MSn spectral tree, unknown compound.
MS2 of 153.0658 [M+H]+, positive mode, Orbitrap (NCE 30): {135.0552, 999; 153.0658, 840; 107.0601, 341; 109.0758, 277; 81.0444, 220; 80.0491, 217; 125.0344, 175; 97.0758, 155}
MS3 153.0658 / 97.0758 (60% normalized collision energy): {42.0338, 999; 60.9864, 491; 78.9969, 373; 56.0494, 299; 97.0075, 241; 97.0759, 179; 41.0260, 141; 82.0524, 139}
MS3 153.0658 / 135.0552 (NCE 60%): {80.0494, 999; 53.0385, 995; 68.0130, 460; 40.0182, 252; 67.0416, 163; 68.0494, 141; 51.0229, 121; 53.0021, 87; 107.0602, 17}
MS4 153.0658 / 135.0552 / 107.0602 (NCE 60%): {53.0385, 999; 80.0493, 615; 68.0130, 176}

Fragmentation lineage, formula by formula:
C7H9N2O2+, minus C2O2 gives C5H9N2+
C7H9N2O2+, minus H2O gives C7H7N2O+, minus CO gives C6H7N2+
Formula: C7H8N2O2
Smiles: O=C(O)c1cnn2c1CCC2
